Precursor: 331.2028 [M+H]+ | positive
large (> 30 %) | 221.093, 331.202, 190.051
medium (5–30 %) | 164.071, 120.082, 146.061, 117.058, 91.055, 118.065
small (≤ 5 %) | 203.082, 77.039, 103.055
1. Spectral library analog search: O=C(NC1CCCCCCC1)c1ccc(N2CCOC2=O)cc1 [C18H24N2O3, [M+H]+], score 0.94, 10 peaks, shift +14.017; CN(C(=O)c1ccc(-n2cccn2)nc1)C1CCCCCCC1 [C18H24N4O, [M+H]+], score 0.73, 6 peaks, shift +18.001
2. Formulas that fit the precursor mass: C19H26N2O3 (+3.6 ppm), C14H27ClN6O (+6.2 ppm), C14H26F4N2O2 (+7.5 ppm); 26 CHNOPSFCl formulas within 10 ppm
3. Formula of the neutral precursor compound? C19H26N2O3
4. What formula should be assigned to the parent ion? C19H27N2O3+
5. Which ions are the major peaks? 221.093 C11H13N2O3+, 190.051 C10H8NO3+, 164.071 C9H10NO2+
6. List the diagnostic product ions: 77.039 = phenyl
7. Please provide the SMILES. CN(C(=O)c1ccc(N2CCOC2=O)cc1)C1CCCCCCC1
8. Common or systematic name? N-cyclooctyl-N-methyl-4-(2-oxo-1,3-oxazolidin-3-yl)benzamide
9. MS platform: Bruker timsTOF Pro 2
10. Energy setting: stepped 20/40/60 eV
11. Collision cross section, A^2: 182.0
